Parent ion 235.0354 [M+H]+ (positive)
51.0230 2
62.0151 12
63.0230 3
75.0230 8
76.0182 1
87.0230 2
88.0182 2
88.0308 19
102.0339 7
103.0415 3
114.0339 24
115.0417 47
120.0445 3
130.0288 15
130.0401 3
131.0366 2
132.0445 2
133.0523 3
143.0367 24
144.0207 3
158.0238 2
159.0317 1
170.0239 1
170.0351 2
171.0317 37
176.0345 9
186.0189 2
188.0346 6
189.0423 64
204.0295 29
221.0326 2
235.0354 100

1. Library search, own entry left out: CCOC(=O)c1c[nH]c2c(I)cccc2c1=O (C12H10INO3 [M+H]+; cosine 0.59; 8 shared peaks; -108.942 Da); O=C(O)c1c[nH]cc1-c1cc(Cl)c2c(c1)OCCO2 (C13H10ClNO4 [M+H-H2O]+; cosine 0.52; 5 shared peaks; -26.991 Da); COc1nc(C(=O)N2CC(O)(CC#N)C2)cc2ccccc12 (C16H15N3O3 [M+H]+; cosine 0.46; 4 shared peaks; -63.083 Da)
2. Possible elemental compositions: C9H12FO2PS (+0.7 ppm), C11H10N2S2 (-1.8 ppm), C10H6N2O5 (+1.9 ppm), C7H10ClF3O3 (+4.6 ppm), C7H13ClF2O2S (-5.0 ppm); 14 CHNOPSFCl formulas within 5 ppm
3. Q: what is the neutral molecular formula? C10H6N2O5
4. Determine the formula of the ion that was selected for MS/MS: C10H7N2O5+
5. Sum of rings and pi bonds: 9
6. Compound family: Quinolines and derivatives / Quinoline carboxylic acids
7. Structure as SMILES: O=C(O)c1c[nH]c2c([N+](=O)[O-])cccc2c1=O
8. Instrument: Orbitrap ID-X, MSn scans merged into one pseudo-MS2
9. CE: stepped or merged NCE 20/40/60
